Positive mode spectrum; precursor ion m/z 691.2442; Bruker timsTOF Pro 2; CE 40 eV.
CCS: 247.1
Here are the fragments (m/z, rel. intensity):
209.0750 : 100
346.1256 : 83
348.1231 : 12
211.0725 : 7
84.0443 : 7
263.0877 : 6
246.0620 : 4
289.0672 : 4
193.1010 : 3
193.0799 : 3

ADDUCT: [2M+H]+
FORMULA: C14H23N3O3S2
GROUPS: sulfonamide; urea; thiophene
SMILES: CCN(CC)S(=O)(=O)c1ccc(CCNC(=O)N2CCC2)s1
